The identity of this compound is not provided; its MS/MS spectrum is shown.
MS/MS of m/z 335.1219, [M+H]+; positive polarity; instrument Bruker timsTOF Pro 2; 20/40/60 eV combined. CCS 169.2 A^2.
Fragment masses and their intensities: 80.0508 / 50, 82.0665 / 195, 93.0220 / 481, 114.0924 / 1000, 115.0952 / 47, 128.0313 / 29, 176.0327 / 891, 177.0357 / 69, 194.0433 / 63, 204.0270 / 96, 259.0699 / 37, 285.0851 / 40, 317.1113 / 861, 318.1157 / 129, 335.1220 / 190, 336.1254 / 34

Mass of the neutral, [M+H]+ basis: 335.1219 - 1.0073 = 334.1146 Da
Mass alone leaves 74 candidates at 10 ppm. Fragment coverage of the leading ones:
C14H17F3N2O4 +1.7 ppm, 97%
C12H14N8O4 +2.5 ppm, 97%
C10H22ClF2N4O2P +2.8 ppm, 97%
C12H22N4O3S2 +3.9 ppm, 96%
C17H16F2N2O3 +5.2 ppm, 97%
On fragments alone C14H17F3N2O4 and C12H14N8O4 are a draw. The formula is C14H17F3N2O4 (+1.7 ppm, RDBE 6).
Can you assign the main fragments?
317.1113 C14H16F3N2O3+, loss of water (H2O)
204.0270 C8H5F3NO2+, loss of C6H13NO2
176.0327 C7H5F3NO+, loss of C7H13NO3
114.0924 C6H12NO+, loss of C8H6F3NO3
82.0665 C5H8N+, loss of C9H10F3NO4
Substructures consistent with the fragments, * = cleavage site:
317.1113 *CC1CC(OC)CN1C(=O)c1cccc(OCC(F)(F)F)n1
204.0270 *C(=O)c1cccc(OCC(F)(F)F)n1
176.0327 *c1cccc(OCC(F)(F)F)n1
114.0924 *CC1CC(OC)CN1*
Name: [(2S,4S)-4-methoxy-1-[6-(2,2,2-trifluoroethoxy)pyridine-2-carbonyl]pyrrolidin-2-yl]methanol; Formula: C14H17F3N2O4; SMILES: COC1CC(CO)N(C(=O)c2cccc(OCC(F)(F)F)n2)C1
